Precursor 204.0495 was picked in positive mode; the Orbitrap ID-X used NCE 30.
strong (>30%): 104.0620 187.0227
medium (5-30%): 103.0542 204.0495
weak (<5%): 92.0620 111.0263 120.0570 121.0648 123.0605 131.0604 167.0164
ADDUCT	[M+H]+
PRECURSOR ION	C8H11FNO2S+
FRAGMENTS	187.0227 C8H8FO2S+; 167.0164 C8H7O2S+; 104.0620 C8H8+; 103.0542 C8H7+
NEUTRAL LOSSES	H3N (ammonia) to 187.0227
FORMULA	C8H10FNO2S
SMILES	NCCc1ccc(S(=O)(=O)F)cc1
NAME	4-(2-Aminoethyl)benzenesulfonyl fluoride
